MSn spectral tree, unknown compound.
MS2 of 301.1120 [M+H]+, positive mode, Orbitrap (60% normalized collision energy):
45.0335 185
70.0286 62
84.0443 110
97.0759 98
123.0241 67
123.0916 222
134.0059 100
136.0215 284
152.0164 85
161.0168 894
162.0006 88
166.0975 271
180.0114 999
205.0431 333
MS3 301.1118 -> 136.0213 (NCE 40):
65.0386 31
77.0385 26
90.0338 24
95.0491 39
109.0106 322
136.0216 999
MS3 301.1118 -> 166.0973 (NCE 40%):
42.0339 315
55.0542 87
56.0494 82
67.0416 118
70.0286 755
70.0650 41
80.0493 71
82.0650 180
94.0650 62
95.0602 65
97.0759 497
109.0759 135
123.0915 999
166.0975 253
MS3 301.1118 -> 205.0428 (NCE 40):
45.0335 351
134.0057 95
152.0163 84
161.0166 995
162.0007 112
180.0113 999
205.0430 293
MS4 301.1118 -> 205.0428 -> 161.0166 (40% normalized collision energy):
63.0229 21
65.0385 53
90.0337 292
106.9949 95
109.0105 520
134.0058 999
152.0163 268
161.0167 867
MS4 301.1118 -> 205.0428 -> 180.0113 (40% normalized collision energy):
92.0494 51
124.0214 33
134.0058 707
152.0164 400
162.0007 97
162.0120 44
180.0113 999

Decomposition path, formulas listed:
C15H17N4OS+ -(C8H11N3O)-> C7H6NS+
C15H17N4OS+ -(C7H5NS)-> C8H12N3O+
C15H17N4OS+ -(C5H8N2)-> C10H9N2OS+ -(C2H4O)-> C8H5N2S+
Q: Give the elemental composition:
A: C15H16N4OS
Q: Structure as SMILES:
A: Cc1cc(C)n(CCNC(=O)c2nc3ccccc3s2)n1
